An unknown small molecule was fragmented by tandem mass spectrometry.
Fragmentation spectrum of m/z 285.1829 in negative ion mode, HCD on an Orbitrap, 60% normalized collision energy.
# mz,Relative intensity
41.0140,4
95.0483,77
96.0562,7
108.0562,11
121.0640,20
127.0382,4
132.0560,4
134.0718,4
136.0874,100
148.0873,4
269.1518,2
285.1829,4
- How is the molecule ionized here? [M-H]-
- Suggest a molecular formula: C15H22N6
- Please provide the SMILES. Cc1nc(C2CCCN(c3cc(C(C)C)ncn3)C2)n[nH]1
